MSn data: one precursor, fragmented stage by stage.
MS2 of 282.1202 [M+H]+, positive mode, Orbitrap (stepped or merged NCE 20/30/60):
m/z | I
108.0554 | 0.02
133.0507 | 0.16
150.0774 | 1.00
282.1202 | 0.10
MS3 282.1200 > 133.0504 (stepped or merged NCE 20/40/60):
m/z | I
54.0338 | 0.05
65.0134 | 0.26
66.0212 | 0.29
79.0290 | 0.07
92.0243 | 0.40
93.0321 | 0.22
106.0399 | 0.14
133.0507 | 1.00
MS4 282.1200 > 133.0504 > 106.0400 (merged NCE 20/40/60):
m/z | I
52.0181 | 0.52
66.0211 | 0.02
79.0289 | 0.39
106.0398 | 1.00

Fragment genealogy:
C11H16N5O4+ -(C5H11NO4)-> C6H5N4+ -(CHN)-> C5H4N3+
1. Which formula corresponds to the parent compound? C11H15N5O4
2. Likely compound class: Nucleosides, nucleotides, and analogues / Purine nucleosides
3. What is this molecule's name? 2-Methyladenosine
4. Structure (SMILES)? OC1C(CO)OC(n2cnc3c(N)nc(C)nc32)C1O
